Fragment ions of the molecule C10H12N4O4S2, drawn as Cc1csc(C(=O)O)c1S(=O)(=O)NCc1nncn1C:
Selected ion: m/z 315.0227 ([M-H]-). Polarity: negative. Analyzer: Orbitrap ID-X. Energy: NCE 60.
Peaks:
**S > 30 %** 97.011 64.970 55.030
**M 5–30 %** 56.980 40.006
**W ≤ 5 %** 160.973 63.962
